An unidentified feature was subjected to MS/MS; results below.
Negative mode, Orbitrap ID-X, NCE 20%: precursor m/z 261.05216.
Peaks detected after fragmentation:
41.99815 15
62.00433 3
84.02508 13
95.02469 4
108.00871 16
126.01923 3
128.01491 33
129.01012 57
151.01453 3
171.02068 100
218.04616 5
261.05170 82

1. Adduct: [M-H]-
2. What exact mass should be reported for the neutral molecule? 262.0601
3. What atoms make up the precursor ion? C9H10FN2O6-
4. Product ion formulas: 171.02068 C6H4FN2O3-, 129.01012 C4H2FN2O2-, 128.01491 C5H3FNO2-, 108.00871 C5H2NO2-, 41.99815 CNO-
5. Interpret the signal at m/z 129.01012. C4H2FN2O2-
6. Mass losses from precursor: C5H8O4 (an anhydropentose) to 129.01012
7. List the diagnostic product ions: 41.99815 = cyanate
8. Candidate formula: C9H11FN2O6
9. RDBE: 5
10. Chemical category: Nucleosides, nucleotides, and analogues / Pyrimidine nucleosides
11. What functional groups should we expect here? alcohol; pyrimidine; aryl fluoride
12. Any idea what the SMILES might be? O=c1[nH]c(=O)n(C2OC(CO)C(O)C2O)cc1F
13. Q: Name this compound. 5-Fluorouridine
